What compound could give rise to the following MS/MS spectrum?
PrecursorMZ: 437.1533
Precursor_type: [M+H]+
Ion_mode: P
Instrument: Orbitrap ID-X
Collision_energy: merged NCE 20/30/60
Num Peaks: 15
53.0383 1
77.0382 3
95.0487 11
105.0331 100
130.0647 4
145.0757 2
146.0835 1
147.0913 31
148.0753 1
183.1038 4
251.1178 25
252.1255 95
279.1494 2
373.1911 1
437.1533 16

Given [M+H]+, one obtains M = 437.1533 - 1.0073 = 436.1460 Da.
formula_candidates=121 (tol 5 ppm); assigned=C24H24N2O4S; error=+0.8 ppm; rdbe=14
Sub-formulas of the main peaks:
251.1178 C16H15N2O+, loss of C8H10O3S
147.0913 C9H11N2+, loss of C15H14O4S
130.0647 C9H8N+, loss of C15H17NO4S
105.0331 C7H5O+, loss of C17H20N2O3S; benzoyl
95.0487 C6H7O+, loss of C18H18N2O3S
77.0382 C6H5+, loss of C18H20N2O4S; phenyl
Structural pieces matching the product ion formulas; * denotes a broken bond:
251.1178 *Nc1ccc2c(c1)CCCN2C(=O)c1ccccc1
147.0913 *Nc1ccc2c(c1)CCCN2*
130.0647 *c1ccc2c(c1)CCCN2*
105.0331 *C(=O)c1ccccc1
Candidate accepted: O=C(c1ccccc1)N1CCCc2cc(NS(=O)(=O)CCOc3ccccc3)ccc21, C24H24N2O4S.
